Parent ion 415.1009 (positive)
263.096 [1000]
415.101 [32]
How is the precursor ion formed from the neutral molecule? [M+H]+
Which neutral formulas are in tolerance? C18H18N6O2S2 (+0.9 ppm), C11H24F2N2O8S2 (-1.4 ppm), C14H18ClF3N4O5 (+4.4 ppm); 125 CHNOPSFCl formulas within 5 ppm
Molecular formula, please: C18H18N6O2S2
Determine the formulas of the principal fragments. 263.096 C12H15N4OS+
What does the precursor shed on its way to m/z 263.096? C6H4N2OS
Degrees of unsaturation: 13
Inferred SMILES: c1cc(-c2noc(CN3CCN(Cc4nc(-c5ccsc5)no4)CC3)n2)cs1
Instrument: Orbitrap ID-X
Energy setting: NCE 15
